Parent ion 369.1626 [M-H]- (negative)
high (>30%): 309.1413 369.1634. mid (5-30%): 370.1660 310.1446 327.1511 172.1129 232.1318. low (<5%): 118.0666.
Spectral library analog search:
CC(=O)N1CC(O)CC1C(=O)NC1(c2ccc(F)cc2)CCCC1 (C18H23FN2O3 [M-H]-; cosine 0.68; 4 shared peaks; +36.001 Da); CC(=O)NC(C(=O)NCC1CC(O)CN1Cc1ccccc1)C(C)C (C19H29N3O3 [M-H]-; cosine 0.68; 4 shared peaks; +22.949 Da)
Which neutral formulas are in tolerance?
C22H27O3P (+0.3 ppm), C21H23FN2O3 (+1.6 ppm), C13H22N8O5 (-3.9 ppm); 74 CHNOPSFCl formulas within 10 ppm
Molecular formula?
C21H23FN2O3
For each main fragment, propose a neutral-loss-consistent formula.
327.1511 C19H20FN2O2-, 309.1413 C19H18FN2O-, 172.1129 C12H14N-
SMILES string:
CC(=O)OC1CCN(C(C(=O)Nc2ccc(F)cc2)c2ccccc2)CC1
Instrument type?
Bruker timsTOF Pro 2
CE:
stepped 20/40/60 eV
CCS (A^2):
197.3
